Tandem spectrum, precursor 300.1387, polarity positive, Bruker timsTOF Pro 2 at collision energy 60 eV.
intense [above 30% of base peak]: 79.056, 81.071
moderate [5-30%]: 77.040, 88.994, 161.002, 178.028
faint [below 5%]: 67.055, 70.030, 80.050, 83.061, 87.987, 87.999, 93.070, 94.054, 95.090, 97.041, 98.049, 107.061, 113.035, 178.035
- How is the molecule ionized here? [M+H]+
- From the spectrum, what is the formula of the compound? C13H21N3O3S
- Composition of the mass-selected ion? C13H22N3O3S+
- Label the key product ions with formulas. 81.071 C6H9+; 79.056 C6H7+; 77.040 C6H5+
- Resolved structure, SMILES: Cc1onc(N)c1S(=O)(=O)NC(C1CCC1)C1CCC1
- What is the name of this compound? 3-amino-N-(dicyclobutylmethyl)-5-methyl-1,2-oxazole-4-sulfonamide
